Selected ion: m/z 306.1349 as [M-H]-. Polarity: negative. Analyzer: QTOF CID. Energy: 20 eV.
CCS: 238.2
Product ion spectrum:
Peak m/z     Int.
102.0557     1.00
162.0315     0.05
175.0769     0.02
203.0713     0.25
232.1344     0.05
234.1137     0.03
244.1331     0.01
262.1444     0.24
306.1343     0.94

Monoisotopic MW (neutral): 307.1420
Assign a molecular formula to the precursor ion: C16H20NO5-
Base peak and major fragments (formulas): 262.1444 C15H20NO3-, 232.1344 C14H18NO2-, 203.0713 C12H11O3-, 162.0315 C9H6O3-, 102.0557 C4H8NO2-
Propose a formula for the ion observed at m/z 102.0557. C4H8NO2-
Neutral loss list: CO2 (carbon dioxide) to 262.1444
What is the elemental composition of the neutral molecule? C16H21NO5
DBE: 7
Present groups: carboxylic acid, amide, benzene ring
Compound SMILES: c12ccc(CCC(=O)N(CC)CC(=O)O)cc1OCCCO2
